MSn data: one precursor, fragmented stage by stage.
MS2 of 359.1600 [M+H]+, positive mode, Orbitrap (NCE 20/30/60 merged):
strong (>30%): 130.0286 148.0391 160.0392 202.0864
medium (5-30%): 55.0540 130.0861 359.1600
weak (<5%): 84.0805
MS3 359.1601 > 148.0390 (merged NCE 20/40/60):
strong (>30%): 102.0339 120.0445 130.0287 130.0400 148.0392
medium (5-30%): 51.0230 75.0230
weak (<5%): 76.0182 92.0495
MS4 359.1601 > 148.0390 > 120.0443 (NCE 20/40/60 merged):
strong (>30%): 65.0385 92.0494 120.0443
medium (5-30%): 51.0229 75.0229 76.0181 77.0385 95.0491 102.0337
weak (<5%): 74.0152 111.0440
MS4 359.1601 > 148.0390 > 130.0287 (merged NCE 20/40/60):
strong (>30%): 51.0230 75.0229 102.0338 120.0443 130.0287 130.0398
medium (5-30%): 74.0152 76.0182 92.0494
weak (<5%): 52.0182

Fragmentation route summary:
C19H23N2O5+ -(C11H17NO3)-> C8H6NO2+ -(CO)-> C7H6NO+
C19H23N2O5+ -(C11H17NO3)-> C8H6NO2+ -(H2O)-> C8H4NO+
Q: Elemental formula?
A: C19H22N2O5
Q: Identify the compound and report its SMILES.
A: CC(C)C(C(=O)N1CCC(C)(C(=O)O)C1)N1C(=O)c2ccccc2C1=O
